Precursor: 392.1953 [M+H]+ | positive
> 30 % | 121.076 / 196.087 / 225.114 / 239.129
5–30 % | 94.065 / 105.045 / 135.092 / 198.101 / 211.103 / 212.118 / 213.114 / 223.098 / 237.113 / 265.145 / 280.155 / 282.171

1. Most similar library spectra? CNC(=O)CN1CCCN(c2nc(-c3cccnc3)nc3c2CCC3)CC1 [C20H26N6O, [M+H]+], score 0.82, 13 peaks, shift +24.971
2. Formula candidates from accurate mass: C19H21N9O (+2.9 ppm), C15H27ClFN7O2 (-4.7 ppm), C18H31ClFN3OS (+5.1 ppm), C16H25N9OS (-5.8 ppm), C13H26ClN9O3 (+8.5 ppm); 80 CHNOPSFCl formulas within 10 ppm
3. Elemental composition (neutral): C19H21N9O
4. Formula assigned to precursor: C19H22N9O+
5. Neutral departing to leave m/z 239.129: C5H7N5O
6. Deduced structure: O=C(Cn1cnnn1)N1CCN(c2nc(-c3cccnc3)nc3c2CCC3)CC1
7. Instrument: Bruker timsTOF Pro 2
8. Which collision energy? 60 eV
9. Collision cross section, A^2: 186.6
